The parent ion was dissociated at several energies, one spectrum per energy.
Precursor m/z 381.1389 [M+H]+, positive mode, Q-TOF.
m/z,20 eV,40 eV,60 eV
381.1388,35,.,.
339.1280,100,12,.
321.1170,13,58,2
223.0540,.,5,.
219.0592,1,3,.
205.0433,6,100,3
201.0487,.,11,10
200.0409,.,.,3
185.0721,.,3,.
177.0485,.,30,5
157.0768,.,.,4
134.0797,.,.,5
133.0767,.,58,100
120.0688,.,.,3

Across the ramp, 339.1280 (C18H19N4OS+) is the base peak at the low end and 133.0767 (C8H9N2+) at the high end.
Fragment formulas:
339.1280 C18H19N4OS+, 321.1170 C18H17N4S+, 205.0433 C10H9N2OS+, 201.0487 C11H9N2S+, 177.0485 C9H9N2S+, 133.0767 C8H9N2+
Neutral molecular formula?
C20H20N4O2S
Deduced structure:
CC(=O)N1CCc2cccc(NC(=O)c3csc(-c4ccc(C)n4C)n3)c21
